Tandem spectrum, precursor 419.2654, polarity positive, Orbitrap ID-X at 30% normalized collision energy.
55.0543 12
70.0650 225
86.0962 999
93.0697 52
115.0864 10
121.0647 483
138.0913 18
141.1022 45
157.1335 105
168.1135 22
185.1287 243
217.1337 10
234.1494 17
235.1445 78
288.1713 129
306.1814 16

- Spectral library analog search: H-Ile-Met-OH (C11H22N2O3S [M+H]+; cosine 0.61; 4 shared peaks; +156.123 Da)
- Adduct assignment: [M+H]+
- Formulas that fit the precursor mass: C13H36FN8O4P (0.0 ppm), C22H34N4O4 (+0.3 ppm), C22H40ClFN2S (-0.8 ppm), C22H42O3S2 (+1.4 ppm), C22H37ClF2N2O (+4.5 ppm); 29 CHNOPSFCl formulas within 5 ppm
- Give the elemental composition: C22H34N4O4
- Assign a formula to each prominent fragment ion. 288.1713 C16H22N3O2+; 185.1287 C9H17N2O2+; 121.0647 C8H9O+; 86.0962 C5H12N+; 70.0650 C4H8N+
- What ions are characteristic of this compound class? 70.0650 = pyrrolinium (proline/pyrrolidine immonium)
- Compound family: Carboxylic acids and derivatives / Amino acids, peptides, and analogues
- Which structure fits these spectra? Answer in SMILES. CC=CC=CC=CC(=O)N(C)C(C(=O)NC(C)C(=O)N1CCCC1C(N)=O)C(C)C
